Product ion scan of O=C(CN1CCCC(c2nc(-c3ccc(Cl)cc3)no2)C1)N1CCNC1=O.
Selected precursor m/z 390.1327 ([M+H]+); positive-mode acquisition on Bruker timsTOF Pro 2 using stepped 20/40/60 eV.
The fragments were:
LARGE	124.0764 [C7H10NO+] / 165.0222 [C8H6ClN2+] / 276.0909 [C14H15ClN3O+] / 390.1336 [C18H21ClN5O3+]
MEDIUM	127.0509 [C5H7N2O2+] / 152.0715 [C8H10NO2+] / 210.1249
SMALL	238.1199
